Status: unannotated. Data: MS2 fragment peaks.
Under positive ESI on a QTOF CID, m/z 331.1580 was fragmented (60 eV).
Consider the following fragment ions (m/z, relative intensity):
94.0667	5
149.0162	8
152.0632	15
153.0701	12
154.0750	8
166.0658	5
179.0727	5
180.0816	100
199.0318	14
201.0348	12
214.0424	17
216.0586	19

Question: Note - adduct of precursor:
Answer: [M+H]+
Question: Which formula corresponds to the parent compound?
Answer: C19H23ClN2O
Question: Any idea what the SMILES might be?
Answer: Clc1cccc(C(Cc2cccnc2)NCC2CCOCC2)c1
